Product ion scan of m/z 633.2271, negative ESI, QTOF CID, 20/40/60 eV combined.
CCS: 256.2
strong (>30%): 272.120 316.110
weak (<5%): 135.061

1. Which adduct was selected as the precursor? [2M-H]-
2. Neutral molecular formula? C16H16FN3O3
3. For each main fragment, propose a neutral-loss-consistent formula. 316.110 C16H15FN3O3-, 272.120 C15H15FN3O-
4. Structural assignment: Cn1nccc1C(NC(=O)C1CCc2cc(F)ccc21)C(=O)O
